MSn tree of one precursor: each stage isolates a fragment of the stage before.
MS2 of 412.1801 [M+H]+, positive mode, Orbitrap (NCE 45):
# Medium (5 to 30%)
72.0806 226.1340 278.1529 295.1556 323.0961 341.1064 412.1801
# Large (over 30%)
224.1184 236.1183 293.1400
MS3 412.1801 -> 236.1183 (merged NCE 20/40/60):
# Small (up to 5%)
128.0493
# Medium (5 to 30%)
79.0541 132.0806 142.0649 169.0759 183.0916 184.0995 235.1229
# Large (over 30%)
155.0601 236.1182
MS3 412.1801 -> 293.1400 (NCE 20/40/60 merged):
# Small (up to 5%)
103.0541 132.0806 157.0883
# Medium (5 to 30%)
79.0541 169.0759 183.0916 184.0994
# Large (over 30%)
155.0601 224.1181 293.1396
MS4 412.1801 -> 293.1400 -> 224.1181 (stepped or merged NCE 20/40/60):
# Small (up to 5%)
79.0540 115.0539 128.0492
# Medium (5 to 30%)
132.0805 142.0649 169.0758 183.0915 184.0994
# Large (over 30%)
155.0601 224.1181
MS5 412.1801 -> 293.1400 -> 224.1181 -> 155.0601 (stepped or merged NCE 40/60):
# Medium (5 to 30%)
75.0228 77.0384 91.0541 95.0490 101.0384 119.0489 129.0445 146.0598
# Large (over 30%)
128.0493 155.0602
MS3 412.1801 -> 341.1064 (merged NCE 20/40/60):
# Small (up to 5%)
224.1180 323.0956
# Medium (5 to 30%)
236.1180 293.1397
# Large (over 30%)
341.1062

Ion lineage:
C21H26N5O2S+ -(C4H9N)-> C17H17N4O2S+
formula: C21H25N5O2S
smiles: CCc1ccc(-c2ccc(-n3nc(C)c(S(=O)(=O)N4CCCC4)c3C)nn2)cc1
name: 3-[3,5-DIMETHYL-4-(PYRROLIDINE-1-SULFONYL)-1H-PYRAZOL-1-YL]-6-(4-ETHYLPHENYL)PYRIDAZINE
